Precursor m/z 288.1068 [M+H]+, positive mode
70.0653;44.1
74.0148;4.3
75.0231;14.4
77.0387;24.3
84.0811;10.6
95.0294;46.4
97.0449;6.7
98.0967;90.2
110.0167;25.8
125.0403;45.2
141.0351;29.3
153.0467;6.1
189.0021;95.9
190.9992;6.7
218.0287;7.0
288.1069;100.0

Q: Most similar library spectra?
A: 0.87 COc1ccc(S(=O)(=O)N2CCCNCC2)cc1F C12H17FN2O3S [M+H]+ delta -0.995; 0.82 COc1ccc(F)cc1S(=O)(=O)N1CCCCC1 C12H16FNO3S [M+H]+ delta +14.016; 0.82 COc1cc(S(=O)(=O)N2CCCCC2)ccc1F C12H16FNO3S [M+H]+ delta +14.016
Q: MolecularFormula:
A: C13H18FNO3S
Q: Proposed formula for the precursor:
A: C13H19FNO3S+
Q: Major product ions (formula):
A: 189.0021 C7H6FO3S+; 125.0403 C7H6FO+; 110.0167 C6H3FO+; 98.0967 C6H12N+; 95.0294 C6H4F+; 77.0387 C6H5+; 75.0231 C6H3+; 70.0653 C4H8N+
Q: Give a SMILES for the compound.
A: c1(S(=O)(=O)N2CCCCCC2)ccc(F)c(OC)c1
Q: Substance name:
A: 1-(4-fluoro-3-methoxybenzenesulfonyl)azepane
Q: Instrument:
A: Bruker timsTOF Pro 2
Q: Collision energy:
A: 20/40/60 eV combined
Q: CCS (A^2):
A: 160.0
